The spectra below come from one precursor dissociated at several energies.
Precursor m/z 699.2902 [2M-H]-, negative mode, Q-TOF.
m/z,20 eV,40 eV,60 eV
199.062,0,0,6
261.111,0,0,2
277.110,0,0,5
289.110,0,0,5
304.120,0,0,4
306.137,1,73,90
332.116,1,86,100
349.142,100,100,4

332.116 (C18H14N5O2-) becomes the base peak at high energy, while 349.142 (C18H17N6O2-) holds that role at low energy.
fragments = 349.142 C18H17N6O2-, 332.116 C18H14N5O2-, 306.137 C17H16N5O-
formula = C18H18N6O2
smiles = Cc1nc(-c2cccc(NC(=O)c3ccc(CNC(N)=O)cc3)c2)n[nH]1
